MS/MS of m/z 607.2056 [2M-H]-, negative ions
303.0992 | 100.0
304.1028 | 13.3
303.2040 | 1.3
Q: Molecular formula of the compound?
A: C15H16N2O5
Q: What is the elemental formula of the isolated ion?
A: C30H31N4O10-
Q: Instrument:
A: Bruker timsTOF Pro 2
Q: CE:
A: 20 eV
Q: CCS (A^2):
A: 223.8
